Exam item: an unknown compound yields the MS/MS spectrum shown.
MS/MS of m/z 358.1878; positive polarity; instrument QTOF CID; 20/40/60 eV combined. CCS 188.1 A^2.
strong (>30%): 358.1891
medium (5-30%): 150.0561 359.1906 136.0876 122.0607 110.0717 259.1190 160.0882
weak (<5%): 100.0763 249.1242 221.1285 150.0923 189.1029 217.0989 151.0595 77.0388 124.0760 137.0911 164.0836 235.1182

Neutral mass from [M+H]+: 358.1878 - 1.0073 = 357.1805 Da.
Candidate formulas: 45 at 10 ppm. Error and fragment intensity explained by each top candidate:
C18H23N5O3 +1.2 ppm, 84%
C16H28N3O4P -3.4 ppm, 84%
C13H24ClN9O +3.6 ppm, 84%
Coverage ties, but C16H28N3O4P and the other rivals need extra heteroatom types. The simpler C18H23N5O3 is right (+1.2 ppm; RDBE 10).
Main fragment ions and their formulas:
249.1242 C13H17N2O3+, loss of C5H7N3
160.0882 C9H10N3+, loss of C9H14N2O3
150.0561 C8H8NO2+, loss of C10H16N4O
136.0876 C7H10N3+, loss of C11H14N2O3
122.0607 C7H8NO+, loss of C11H16N4O2
110.0717 C5H8N3+, loss of C13H16N2O3
100.0763 C5H10NO+, loss of C13H14N4O2
Fragment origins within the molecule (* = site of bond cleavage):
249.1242 *C1CC(OC)CN1C(=O)c1noc2c1CCCC2
150.0561 *C(=O)c1noc2c1CCCC2
136.0876 *CC(*)c1nnc2n1CCC2
122.0607 *c1noc2c1CCCC2
Hence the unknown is COC1CC(c2nnc3n2CCC3)N(C(=O)c2noc3c2CCCC3)C1, corresponding to C18H23N5O3.
